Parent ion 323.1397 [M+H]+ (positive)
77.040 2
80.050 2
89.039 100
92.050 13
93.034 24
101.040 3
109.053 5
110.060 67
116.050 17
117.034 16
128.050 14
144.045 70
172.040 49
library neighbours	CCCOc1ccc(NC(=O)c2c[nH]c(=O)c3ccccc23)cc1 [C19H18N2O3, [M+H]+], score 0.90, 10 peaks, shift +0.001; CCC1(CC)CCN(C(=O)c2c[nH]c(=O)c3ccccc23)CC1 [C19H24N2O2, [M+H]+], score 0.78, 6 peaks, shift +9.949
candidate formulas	C11H20ClFN6O2 (+1.2 ppm), C19H18N2O3 (+2.1 ppm), C15H22F3O2P (+4.6 ppm), C10H21F3N2O6 (-8.5 ppm), C12H23N2O6P (+9.5 ppm); 48 CHNOPSFCl formulas within 10 ppm
formula	C19H18N2O3
fragments	172.040 C10H6NO2+, 144.045 C9H6NO+, 110.060 C6H8NO+, 93.034 C6H5O+, 89.039 C7H5+
groups	amide; benzene ring; pyridine
smiles	CCCOc1cccc(NC(=O)c2c[nH]c(=O)c3ccccc23)c1
instrument	Bruker timsTOF Pro 2
collision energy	60 eV
ccs	182.6
